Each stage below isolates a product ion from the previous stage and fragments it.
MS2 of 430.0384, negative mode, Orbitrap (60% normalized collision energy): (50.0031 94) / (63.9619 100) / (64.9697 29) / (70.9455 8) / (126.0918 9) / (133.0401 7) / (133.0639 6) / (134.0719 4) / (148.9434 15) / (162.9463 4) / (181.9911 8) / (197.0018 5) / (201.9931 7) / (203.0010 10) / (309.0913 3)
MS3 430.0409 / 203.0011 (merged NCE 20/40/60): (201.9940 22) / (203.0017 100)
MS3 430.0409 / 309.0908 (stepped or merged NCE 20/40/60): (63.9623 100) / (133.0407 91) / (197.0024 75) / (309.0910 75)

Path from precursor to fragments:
C17H18Cl2N3O4S-, minus C7H14ClNO3S gives C10H4ClN2O-
Note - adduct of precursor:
[M-H]-
Give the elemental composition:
C17H19Cl2N3O4S
Inferred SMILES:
O=c1c(Cl)c(Cl)cnn1-c1ccc(S(=O)(=O)NC2CCC(CO)CC2)cc1
